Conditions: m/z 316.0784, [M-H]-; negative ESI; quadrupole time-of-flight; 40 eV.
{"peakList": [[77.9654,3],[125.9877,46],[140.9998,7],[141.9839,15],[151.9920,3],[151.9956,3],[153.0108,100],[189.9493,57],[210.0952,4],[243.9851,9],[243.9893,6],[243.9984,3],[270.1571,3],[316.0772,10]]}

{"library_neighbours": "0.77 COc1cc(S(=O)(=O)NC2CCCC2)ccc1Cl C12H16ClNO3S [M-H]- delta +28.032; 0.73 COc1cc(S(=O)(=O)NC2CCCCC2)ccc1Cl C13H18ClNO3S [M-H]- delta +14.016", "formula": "C14H20ClNO3S", "fragments": "243.9851 C9H7ClNO3S-, 189.9493 C6H3ClO3S-, 125.9877 C6H3ClO-", "smiles": "COc1cc(S(=O)(=O)NC2CCCCCC2)ccc1Cl"}
